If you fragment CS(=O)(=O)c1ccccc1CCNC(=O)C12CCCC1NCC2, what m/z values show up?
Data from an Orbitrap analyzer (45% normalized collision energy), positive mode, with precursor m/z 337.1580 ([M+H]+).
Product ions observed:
x:95.0856; relInt:2.0; id:C7H11+ / x:110.0965; relInt:100.0; id:C7H12N+ / x:120.0809; relInt:2.3; id:C8H10N+ / x:138.0916; relInt:2.9; id:C8H12NO+ / x:156.1021; relInt:2.3 / x:183.0477; relInt:17.0; id:C9H11O2S+ / x:200.0742; relInt:5.4; id:C9H14NO2S+
